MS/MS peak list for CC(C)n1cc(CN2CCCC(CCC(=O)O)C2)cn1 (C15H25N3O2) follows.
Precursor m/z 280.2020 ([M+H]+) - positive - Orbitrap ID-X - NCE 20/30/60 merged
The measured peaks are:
major [over 30%]:
81.0443 [C4H5N2+]; 123.0912 [C7H11N2+]
moderate [5 to 30%]:
54.0336 [C3H4N+]; 280.2019 [C15H26N3O2+]
